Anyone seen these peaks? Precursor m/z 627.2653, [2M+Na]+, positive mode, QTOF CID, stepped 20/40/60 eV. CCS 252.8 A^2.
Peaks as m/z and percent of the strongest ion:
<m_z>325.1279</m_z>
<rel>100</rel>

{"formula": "C15H18N4O3"}
